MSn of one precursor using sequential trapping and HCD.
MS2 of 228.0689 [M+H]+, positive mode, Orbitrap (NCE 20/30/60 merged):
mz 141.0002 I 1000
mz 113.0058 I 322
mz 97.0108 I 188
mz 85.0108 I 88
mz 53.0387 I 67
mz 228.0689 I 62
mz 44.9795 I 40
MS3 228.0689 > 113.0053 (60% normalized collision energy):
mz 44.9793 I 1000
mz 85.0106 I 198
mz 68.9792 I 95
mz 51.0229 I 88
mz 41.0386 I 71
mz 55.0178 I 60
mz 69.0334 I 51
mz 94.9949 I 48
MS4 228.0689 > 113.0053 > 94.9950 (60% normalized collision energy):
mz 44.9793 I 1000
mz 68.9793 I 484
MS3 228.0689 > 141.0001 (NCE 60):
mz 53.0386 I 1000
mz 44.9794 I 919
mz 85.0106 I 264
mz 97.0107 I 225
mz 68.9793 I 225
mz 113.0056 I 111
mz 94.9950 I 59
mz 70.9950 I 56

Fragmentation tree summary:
C10H14NO3S+ -(C5H9NO2)-> C5H5OS+ -(H2O)-> C5H3S+
C10H14NO3S+ -(C4H9NO)-> C6H5O2S+
Candidate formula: C10H13NO3S. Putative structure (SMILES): O=C(O)c1ccc(CN2CCOCC2)s1.
